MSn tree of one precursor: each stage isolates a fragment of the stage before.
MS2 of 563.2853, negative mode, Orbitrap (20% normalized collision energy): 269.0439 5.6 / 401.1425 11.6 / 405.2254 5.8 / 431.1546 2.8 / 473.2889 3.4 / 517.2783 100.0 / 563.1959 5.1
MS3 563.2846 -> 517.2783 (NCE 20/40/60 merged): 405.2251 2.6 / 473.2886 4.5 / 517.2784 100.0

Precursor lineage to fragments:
C30H43O10- -(CH2O2)-> C29H41O8-
Which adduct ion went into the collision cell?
[M+HCOO]-
Elemental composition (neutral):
C29H42O8
To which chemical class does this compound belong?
Triterpenoids
Proposed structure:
CC1OC(=O)C(C)C1CC(=O)C(C)(O)C1CCC2(O)C3=CC(=O)C4CC(O)C(O)CC4(C)C3CCC12C
